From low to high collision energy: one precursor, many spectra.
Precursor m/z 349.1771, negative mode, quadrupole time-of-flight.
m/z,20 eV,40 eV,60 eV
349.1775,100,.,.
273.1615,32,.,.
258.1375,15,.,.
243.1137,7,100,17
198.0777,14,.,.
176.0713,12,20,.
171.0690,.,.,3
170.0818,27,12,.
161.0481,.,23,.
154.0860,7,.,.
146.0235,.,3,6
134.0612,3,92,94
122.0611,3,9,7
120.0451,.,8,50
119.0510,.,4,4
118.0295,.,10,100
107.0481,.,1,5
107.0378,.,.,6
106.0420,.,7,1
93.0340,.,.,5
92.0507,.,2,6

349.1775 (C18H25N2O5-) is most intense at low collision energy but is overtaken by 118.0295 (C7H4NO-) at high collision energy.
Question: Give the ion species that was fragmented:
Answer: [M-H]-
Question: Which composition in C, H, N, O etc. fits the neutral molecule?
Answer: C18H26N2O5
Question: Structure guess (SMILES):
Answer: COCC1(C(=O)O)CCCN1CC(=O)N(C)Cc1ccc(OC)cc1
Question: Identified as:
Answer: 2-(methoxymethyl)-1-({[(4-methoxyphenyl)methyl](methyl)carbamoyl}methyl)pyrrolidine-2-carboxylic acid
